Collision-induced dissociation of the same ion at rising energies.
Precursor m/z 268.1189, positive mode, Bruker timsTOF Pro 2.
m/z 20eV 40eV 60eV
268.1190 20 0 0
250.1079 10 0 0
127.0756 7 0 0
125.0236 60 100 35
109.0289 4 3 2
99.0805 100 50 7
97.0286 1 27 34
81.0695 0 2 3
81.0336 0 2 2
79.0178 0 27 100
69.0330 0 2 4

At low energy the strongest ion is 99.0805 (C6H11O+), but at high energy 79.0178 (C5H3O+) outgrows it.
Question: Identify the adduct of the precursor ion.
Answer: [M+H]+
Question: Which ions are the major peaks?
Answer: 125.0236 C6H5O3+, 99.0805 C6H11O+, 97.0286 C5H5O2+, 79.0178 C5H3O+
Question: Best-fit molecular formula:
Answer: C13H17NO5
Question: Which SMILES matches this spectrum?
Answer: CC1(C(=O)NCc2ccc(C(=O)O)o2)CCCOC1
